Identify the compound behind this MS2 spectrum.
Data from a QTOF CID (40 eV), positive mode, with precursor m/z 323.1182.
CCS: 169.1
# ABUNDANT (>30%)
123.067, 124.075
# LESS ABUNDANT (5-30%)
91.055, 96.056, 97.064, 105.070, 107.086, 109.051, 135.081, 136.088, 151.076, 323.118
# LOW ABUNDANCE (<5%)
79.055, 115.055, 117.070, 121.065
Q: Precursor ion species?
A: [M+H]+
Q: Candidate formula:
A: C14H18N4O3S
Q: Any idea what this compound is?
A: 4-(4-methoxy-2,3-dimethylbenzenesulfonyl)-4H,5H,6H,7H-[1,2,4]triazolo[1,5-a]pyrimidine
Q: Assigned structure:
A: COc1ccc(S(=O)(=O)N2CCCn3ncnc32)c(C)c1C
